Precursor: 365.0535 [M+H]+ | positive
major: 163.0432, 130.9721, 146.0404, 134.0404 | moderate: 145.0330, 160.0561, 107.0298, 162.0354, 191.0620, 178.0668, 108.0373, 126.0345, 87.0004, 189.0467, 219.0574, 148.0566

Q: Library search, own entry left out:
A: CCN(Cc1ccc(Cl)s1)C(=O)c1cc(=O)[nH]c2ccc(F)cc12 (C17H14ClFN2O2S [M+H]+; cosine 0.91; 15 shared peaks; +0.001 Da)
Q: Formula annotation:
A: C17H14ClFN2O2S
Q: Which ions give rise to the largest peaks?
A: 162.0354 C9H5FNO+; 148.0566 C9H7FN+; 146.0404 C9H5FN+; 134.0404 C8H5FN+; 130.9721 C5H4ClS+
Q: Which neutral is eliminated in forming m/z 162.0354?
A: C8H10ClNOS
Q: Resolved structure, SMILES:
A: CCN(Cc1ccc(Cl)s1)C(=O)c1cc(=O)[nH]c2cc(F)ccc12
Q: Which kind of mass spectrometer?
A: Bruker timsTOF Pro 2
Q: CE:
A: 60 eV
Q: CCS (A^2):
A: 181.0
